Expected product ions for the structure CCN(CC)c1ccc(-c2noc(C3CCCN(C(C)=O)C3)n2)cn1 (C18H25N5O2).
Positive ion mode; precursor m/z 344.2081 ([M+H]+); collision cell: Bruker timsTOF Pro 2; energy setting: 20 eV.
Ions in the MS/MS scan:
large:
154.087, 344.209 [C18H26N5O2+]
medium:
112.076 [C6H10NO+], 126.092 [C7H12NO+], 191.130 [C10H15N4+]
small:
84.081 [C5H10N+], 166.069, 302.199 [C16H24N5O+]
CCS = 189.9
